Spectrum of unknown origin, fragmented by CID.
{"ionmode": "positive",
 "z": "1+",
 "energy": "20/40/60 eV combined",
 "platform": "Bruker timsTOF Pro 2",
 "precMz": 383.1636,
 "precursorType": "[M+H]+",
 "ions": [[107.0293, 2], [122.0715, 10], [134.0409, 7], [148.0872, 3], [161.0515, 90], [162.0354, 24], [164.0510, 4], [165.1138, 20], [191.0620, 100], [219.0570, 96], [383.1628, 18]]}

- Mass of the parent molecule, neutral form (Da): 382.1554
- Formula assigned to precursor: C19H20FN6O2+
- Assigned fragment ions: 219.0570 C11H8FN2O2+, 191.0620 C10H8FN2O+, 165.1138 C8H13N4+, 162.0354 C9H5FNO+, 161.0515 C9H6FN2+
- Note: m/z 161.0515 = C9H6FN2+
- For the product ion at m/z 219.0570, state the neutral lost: C8H12N4
- Suggest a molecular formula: C19H19FN6O2
- Index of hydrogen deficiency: 13
- Groups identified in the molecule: amide, benzene ring, piperazine, pyrimidine, aryl fluoride
- Give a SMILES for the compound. Cc1cc2c(=O)n(CC(=O)N3CCN(c4ncccn4)CC3)cnc2cc1F
